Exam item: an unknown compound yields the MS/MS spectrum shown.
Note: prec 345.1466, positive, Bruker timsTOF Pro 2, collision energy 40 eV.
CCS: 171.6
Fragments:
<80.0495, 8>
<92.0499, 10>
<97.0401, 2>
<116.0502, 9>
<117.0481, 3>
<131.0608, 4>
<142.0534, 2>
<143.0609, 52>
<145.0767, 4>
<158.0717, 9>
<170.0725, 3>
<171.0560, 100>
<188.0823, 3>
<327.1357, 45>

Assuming [M+H]+, what neutral mass results? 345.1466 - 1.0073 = 344.1393 Da.
Against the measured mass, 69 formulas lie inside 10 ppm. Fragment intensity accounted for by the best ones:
C16H17FN6O2 -1.1 ppm, 81%
C19H16N6O +2.2 ppm, 99%
C17H21N4O2P -2.6 ppm, 81%
Formula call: C19H16N6O | +2.2 ppm | RDBE 15
The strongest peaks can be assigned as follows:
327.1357 C19H15N6+, loss of water (H2O)
171.0560 C10H7N2O+, loss of C9H10N4
158.0717 C9H8N3+, loss of C10H9N3O
143.0609 C9H7N2+, loss of C10H10N4O
92.0499 C6H6N+, loss of C13H11N5O
Matched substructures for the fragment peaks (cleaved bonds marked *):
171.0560 *C(=O)c1cccc(-n2cccn2)c1
158.0717 *c1ccn(Cc2ccncc2)n1
143.0609 *c1cccc(-n2cccn2)c1
92.0499 *Cc1ccncc1
Match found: C19H16N6O / O=C(Nc1ccn(Cc2ccncc2)n1)c1cccc(-n2cccn2)c1
